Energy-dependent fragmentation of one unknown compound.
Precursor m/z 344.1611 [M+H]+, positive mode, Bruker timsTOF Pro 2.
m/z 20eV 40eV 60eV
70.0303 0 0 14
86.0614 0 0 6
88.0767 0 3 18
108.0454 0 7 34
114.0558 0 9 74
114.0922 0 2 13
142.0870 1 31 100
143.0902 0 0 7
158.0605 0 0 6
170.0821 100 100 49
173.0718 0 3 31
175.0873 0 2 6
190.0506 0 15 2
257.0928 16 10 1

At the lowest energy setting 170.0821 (C8H12NO3+) is the base peak; at the highest, 142.0870 (C7H12NO2+) is.
{"fragments": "257.0928 C14H13N2O3+; 173.0718 C10H9N2O+; 170.0821 C8H12NO3+; 142.0870 C7H12NO2+; 114.0922 C6H12NO+; 114.0558 C5H8NO2+; 108.0454 C6H6NO+; 88.0767 C4H10NO+", "formula": "C18H21N3O4", "smiles": "O=C(CCC(=O)N1CCOCC1)Nc1ccc2oc(C3CC3)nc2c1"}
